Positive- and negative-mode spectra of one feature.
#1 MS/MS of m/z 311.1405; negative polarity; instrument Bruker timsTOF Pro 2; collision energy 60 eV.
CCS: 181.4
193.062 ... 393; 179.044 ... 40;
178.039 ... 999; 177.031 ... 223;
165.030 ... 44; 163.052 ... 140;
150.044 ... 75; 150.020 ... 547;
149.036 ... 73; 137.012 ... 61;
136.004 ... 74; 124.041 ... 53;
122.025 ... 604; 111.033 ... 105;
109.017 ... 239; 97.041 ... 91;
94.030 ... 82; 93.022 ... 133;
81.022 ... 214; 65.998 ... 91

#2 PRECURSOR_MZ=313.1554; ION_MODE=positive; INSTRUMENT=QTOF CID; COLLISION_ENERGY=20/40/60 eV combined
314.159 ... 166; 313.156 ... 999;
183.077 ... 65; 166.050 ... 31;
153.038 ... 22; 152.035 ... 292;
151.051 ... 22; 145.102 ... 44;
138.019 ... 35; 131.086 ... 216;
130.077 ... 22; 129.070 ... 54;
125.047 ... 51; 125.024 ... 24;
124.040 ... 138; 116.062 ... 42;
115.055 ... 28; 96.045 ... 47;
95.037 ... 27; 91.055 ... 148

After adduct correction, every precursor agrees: 312.1478 from 311.1405 as [M-H]-; 312.1481 from 313.1554 as [M+H]+.
FORMULA: C18H20N2O3
FRAGMENTS: from the [M+H]+ precursor, 183.077 C8H11N2O3+, 152.035 C7H6NO3+, 131.086 C10H11+, 124.040 C6H6NO2+, 91.055 C7H7+
SMILES: COc1cc(=O)[nH]cc1C(=O)N(C)CC1CCc2ccccc21
